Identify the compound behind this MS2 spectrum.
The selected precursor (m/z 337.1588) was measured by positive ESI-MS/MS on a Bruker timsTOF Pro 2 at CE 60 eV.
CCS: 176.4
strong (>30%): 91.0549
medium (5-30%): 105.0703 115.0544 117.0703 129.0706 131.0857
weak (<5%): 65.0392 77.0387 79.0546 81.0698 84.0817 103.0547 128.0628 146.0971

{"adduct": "[M+H]+", "formula": "C17H24N2O3S", "smiles": "O=C(NC1CCS(=O)(=O)C1)N1CCCC(c2ccccc2)CC1"}
